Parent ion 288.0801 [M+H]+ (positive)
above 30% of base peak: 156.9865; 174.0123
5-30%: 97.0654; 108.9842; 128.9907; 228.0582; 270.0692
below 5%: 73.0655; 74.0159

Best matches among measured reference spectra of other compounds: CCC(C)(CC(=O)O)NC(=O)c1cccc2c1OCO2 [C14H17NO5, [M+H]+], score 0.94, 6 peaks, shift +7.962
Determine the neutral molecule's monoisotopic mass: 287.0724
Which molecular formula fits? C13H15ClFNO3
Which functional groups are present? carboxylic acid, amide, benzene ring, aryl fluoride, aryl chloride
Report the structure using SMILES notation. CCC(C)(CC(=O)O)NC(=O)c1ccc(Cl)cc1F
Instrument: Bruker timsTOF Pro 2
CE: stepped 20/40/60 eV
CCS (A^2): 160.0
